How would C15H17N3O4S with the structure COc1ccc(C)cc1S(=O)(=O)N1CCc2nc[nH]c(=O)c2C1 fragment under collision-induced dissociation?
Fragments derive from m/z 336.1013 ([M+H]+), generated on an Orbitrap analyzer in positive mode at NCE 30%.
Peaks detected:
abundant: 123.0550. less abundant: 150.0659 185.0266 93.0696 203.0371 126.0547 135.0551 137.0595.
